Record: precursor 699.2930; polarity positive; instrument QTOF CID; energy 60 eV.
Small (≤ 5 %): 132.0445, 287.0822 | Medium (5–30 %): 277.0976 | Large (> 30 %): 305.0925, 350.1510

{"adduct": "[2M+H]+", "formula": "C20H19N3O3", "smiles": "CN(C)C(=O)c1cccc(NC(=O)Cn2ccc(=O)c3ccccc32)c1"}
